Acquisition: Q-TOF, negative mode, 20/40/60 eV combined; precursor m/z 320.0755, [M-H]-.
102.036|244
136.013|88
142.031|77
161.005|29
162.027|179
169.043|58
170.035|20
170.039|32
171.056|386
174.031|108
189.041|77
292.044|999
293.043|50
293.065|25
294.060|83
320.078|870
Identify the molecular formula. C14H10F3N5O
Main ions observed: 292.044 C12H5F3N5O-; 171.056 C10H7N2O-; 162.027 C5H3F3N3-
Translate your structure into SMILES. C1CN(C(=O)c2cccc(C#N)c2)Cc2nnc(C(F)(F)F)n21
